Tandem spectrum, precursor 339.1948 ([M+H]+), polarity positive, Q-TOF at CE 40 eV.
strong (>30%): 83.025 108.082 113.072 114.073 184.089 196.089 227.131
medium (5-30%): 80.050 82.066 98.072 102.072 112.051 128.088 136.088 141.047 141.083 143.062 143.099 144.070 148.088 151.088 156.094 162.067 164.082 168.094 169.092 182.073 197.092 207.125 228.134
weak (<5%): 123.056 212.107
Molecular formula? C15H23FN6O2
Product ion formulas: 196.089 C9H11FN3O+; 184.089 C8H11FN3O+; 113.072 C5H9N2O+
Which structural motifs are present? tertiary amine; pyrrolidine
Structure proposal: CCCc1nc(CN(C)CC2CC(F)CN2c2nnc(C)o2)no1
